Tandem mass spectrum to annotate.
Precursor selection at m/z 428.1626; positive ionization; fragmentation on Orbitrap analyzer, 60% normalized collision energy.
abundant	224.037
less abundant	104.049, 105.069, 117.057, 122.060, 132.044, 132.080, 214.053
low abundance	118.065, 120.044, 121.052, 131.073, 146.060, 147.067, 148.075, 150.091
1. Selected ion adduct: [M+H]+
2. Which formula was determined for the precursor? C22H26N3O4S+
3. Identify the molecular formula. C22H25N3O4S
4. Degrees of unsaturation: 12
5. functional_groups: amide; ketone; aniline nitrogen; sulfonamide; benzene ring; piperazine
6. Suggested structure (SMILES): CC(=O)c1ccc(N2CCN(C(=O)c3cccc(N4CCCS4(=O)=O)c3)CC2)cc1
